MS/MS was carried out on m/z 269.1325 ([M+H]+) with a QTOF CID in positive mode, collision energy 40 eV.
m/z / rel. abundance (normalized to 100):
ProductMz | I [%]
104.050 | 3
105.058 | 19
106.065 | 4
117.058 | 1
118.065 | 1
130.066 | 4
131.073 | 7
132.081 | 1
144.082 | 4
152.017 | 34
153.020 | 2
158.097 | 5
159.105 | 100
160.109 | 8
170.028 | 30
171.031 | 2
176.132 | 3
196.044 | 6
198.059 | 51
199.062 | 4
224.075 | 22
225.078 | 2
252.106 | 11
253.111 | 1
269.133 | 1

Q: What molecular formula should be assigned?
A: C13H20N2O2S
Q: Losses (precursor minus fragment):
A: H3N (ammonia) to 252.106
Q: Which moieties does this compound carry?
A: sulfone, primary amine, aniline nitrogen, benzene ring, piperidine
Q: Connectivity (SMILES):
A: CCS(=O)(=O)c1ccc(N2CCC(N)CC2)cc1
